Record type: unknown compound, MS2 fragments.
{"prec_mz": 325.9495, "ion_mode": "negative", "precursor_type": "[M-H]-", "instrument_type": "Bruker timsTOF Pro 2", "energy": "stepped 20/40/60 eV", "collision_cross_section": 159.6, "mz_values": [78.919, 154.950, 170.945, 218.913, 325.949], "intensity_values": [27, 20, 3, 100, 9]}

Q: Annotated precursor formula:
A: C12H9BrNO3S-
Q: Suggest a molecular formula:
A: C12H10BrNO3S
Q: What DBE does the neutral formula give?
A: 8
Q: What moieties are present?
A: phenol; aniline nitrogen; sulfonamide; benzene ring; aryl bromide
Q: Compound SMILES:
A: O=S(=O)(Nc1ccccc1O)c1ccc(Br)cc1
